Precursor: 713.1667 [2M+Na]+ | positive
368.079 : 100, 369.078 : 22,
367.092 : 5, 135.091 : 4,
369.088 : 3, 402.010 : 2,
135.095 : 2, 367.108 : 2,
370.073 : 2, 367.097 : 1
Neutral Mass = 345.0896
Formula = C15H15N5O3S
Precursor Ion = C30H30N10NaO6S2+
Smiles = COc1ccc(NC(=O)CSc2ncnc3[nH]cnc23)cc1OC
Instrument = Bruker timsTOF Pro 2
Collision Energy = 40 eV
Ccs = 246.0
